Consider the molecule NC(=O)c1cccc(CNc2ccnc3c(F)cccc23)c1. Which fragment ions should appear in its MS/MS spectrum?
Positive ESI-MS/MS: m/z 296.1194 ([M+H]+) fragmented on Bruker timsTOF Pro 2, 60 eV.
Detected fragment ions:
77.0395:75;
78.0347:19;
79.0421:8;
79.0551:57;
80.0502:8;
89.0391:10 [C7H5+];
90.0468:5;
91.0546:8 [C7H7+];
92.0501:9;
104.0498:8 [C7H6N+];
105.0576:9 [C7H7N+];
106.0657:100;
107.0497:7 [C7H7O+];
116.0501:18;
134.0607:50 [C8H8NO+];
135.0484:14;
163.0669:6 [C9H8FN2+]
CCS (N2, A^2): 169.7
